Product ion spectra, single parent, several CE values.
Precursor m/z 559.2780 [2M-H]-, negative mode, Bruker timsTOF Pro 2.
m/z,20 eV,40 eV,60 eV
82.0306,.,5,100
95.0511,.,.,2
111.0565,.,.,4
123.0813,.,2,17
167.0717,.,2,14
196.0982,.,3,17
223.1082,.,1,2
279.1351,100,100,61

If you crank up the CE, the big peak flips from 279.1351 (C14H19N2O4-) to 82.0306 (C4H4NO-).
1. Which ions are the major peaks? 279.1351 C14H19N2O4-; 196.0982 C10H14NO3-; 167.0717 C9H11O3-; 123.0813 C8H11O-; 82.0306 C4H4NO-
2. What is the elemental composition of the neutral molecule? C14H20N2O4
3. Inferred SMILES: Cc1conc1CNC(=O)CC1CCC(C(=O)O)CC1
